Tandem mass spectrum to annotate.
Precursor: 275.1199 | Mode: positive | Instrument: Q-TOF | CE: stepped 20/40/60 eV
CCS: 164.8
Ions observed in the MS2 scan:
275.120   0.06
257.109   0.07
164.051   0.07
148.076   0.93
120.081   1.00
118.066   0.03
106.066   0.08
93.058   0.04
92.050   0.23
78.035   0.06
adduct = [M+H]+
formula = C15H15FN2O2
smiles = O=C(CCCc1ccccn1)Nc1cc(F)ccc1O
